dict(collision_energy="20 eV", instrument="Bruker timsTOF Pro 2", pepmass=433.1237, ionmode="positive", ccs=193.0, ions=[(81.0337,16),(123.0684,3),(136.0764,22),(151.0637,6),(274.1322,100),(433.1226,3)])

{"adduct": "[M+H]+", "neutral_mass": "432.1155", "precursor_ion": "C21H22FN2O5S+", "fragments": "81.0337 C5H5O+", "formula": "C21H21FN2O5S", "rdbe": "12", "groups": "amide, methoxy, aniline nitrogen, sulfonamide, benzene ring, furan, aryl fluoride", "smiles": "COc1ccccc1N(CC(=O)N(C)Cc1ccco1)S(=O)(=O)c1ccc(F)cc1"}
